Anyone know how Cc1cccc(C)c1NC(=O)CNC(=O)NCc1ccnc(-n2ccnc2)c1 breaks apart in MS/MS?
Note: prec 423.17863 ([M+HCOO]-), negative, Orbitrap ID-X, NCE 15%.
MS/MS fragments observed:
m/e & I & Annotation \\
256.08328 & 999 & C12H10N5O2- \\
377.17255 & 251 & C20H21N6O2- \\
177.10269 & 83 & C10H13N2O- \\
